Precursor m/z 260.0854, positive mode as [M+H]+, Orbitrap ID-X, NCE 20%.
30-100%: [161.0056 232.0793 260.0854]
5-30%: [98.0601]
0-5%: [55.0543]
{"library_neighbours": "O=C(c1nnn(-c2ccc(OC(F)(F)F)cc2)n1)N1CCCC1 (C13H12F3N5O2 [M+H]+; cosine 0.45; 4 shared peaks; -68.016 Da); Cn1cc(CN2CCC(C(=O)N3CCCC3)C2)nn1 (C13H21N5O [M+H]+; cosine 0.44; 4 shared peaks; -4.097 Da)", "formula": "C13H13N3OS", "fragments": "98.0601 C5H8NO+", "smiles": "O=C(c1ccc(-c2csnn2)cc1)N1CCCC1"}
